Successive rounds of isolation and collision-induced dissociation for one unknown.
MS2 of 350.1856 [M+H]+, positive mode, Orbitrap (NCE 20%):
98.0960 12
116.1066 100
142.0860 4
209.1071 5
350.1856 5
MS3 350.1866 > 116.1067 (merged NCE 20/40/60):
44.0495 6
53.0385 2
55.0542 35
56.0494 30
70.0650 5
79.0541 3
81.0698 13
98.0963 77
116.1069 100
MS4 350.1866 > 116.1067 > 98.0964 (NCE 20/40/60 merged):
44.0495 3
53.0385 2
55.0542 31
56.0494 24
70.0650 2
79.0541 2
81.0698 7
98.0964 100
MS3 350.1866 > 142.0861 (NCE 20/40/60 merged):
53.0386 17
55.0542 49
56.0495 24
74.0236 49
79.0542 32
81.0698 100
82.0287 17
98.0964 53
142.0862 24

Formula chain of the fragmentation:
C21H24N3O2+ -(C15H10N2O)-> C6H14NO+ -(H2O)-> C6H12N+
C21H24N3O2+ -(C14H12N2)-> C7H12NO2+
Formula	C21H23N3O2
Name	rac-(2R,5S)-5-hydroxy-2-methyl-N-(2-phenyl-1H-indol-3-yl)piperidine-1-carboxamide
Smiles	CC1CCC(O)CN1C(=O)Nc1c(-c2ccccc2)[nH]c2ccccc12
